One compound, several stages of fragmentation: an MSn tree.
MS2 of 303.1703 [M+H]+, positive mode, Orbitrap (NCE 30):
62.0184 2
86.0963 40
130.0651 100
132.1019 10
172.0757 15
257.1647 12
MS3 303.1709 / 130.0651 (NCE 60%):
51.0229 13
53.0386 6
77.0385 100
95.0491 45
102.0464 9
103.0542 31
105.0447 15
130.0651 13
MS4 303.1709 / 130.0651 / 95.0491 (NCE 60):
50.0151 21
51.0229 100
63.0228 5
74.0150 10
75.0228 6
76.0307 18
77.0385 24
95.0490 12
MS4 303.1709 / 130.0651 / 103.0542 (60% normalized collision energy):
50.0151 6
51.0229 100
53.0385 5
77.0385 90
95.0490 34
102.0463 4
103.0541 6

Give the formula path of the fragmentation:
C17H23N2O3+, minus C8H15NO3 gives C9H8N+, minus CHN gives C8H7+
1. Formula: C17H22N2O3
2. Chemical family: Carboxylic acids and derivatives / Amino acids, peptides, and analogues
3. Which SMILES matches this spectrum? CC(C)CC(NC(=O)CCn1ccc2ccccc21)C(=O)O
